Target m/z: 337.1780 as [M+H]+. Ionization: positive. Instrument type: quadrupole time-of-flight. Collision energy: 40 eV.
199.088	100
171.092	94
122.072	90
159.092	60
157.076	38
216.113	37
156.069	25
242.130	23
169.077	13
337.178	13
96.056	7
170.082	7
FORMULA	C18H20N6O
FRAGMENTS	242.130 C14H16N3O+; 216.113 C12H14N3O+; 199.088 C12H11N2O+; 171.092 C11H11N2+; 159.092 C10H11N2+; 157.076 C10H9N2+; 156.069 C10H8N2+; 122.072 C6H8N3+
RDBE	12
SMILES	O=C(Cn1c(C2CC2)nc2ccccc21)NCCNc1ncccn1
